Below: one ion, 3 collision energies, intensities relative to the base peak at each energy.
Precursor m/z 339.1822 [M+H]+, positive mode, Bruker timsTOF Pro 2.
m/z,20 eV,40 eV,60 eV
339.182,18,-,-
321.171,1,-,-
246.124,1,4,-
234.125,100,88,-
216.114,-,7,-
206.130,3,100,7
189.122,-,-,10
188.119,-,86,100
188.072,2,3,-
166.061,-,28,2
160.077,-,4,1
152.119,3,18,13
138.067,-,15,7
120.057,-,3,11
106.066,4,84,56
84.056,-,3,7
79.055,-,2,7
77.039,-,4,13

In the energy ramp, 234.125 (C12H16N3O2+) starts as the base peak and 188.119 (C11H14N3+) ends as it.
Assigned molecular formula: C19H22N4O2
Suggested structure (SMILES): O=C(Nc1cc(C2CCCC2)[nH]n1)C1CC(=O)N(c2ccccc2)C1
